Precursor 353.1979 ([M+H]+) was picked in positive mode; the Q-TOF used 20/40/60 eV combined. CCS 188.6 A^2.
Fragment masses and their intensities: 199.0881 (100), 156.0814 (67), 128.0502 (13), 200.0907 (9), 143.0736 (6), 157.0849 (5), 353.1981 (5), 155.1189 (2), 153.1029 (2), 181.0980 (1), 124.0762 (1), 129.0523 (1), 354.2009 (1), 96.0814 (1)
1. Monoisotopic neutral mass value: 352.1899
2. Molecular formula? C20H24N4O2
3. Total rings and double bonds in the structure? 11
4. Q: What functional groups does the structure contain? lactam; urea; benzene ring; pyridine; piperidine
5. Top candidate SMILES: CN1CC2C(CCCN2C(=O)NCCc2ccc3ccccc3n2)C1=O
